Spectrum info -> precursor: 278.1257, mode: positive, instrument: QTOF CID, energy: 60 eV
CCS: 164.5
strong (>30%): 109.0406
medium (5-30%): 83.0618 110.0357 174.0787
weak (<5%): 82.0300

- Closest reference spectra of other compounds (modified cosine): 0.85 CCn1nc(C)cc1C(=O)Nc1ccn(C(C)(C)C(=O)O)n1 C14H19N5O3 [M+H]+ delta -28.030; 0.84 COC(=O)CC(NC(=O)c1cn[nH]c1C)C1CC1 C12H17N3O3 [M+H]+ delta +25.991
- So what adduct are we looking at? [M+H]+
- Write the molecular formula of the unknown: C12H15N5O3
- Record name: 2-methyl-2-[3-(1-methyl-1H-pyrazole-4-amido)-1H-pyrazol-1-yl]propanoic acid
- Structure, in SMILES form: Cn1cc(C(=O)Nc2ccn(C(C)(C)C(=O)O)n2)cn1
